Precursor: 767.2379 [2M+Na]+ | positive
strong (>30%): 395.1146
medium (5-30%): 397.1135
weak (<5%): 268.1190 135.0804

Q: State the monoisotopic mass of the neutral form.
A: 372.1241
Q: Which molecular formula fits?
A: C20H21ClN2O3
Q: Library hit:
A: 2-(3-chlorophenoxy)-N-[3-oxo-3-(1,2,3,4-tetrahydroquinolin-1-yl)propyl]acetamide
Q: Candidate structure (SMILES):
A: O=C(COc1cccc(Cl)c1)NCCC(=O)N1CCCc2ccccc21
Q: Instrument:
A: Bruker timsTOF Pro 2
Q: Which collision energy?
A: 60 eV
Q: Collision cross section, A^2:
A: 273.0
